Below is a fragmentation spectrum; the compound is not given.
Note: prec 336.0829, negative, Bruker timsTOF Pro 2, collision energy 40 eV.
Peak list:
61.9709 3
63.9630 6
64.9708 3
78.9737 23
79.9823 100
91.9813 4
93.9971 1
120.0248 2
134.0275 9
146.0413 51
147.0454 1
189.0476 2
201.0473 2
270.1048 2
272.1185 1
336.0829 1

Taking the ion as [M-H]-, the neutral mass is 336.0829 + 1.0073 = 337.0902 Da.
For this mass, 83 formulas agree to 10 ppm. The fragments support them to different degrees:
C16H20NO3PS +0.1 ppm, 100%
C15H16FN3O3S +1.6 ppm, 100%
C18H15N3O2S +5.0 ppm, 100%
No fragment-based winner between C15H16FN3O3S and C18H15N3O2S; C15H16FN3O3S is assigned (+1.6 ppm, RDBE 9).
Interpreting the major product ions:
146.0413 C9H5FN-, loss of C6H10N2O3S
134.0275 C4H8NO2S-, loss of C11H7FN2O
91.9813 CH2NO2S-, loss of C14H13FN2O
79.9823 H2NO2S-, loss of C15H13FN2O
78.9737 HNO2S-, loss of C15H14FN2O
64.9708 HO2S-, loss of C15H14FN3O
63.9630 O2S-, loss of C15H15FN3O
It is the C15H16FN3O3S compound drawn as NS(=O)(=O)CC1CCN(C(=O)c2ccc(F)c3ccncc23)C1.
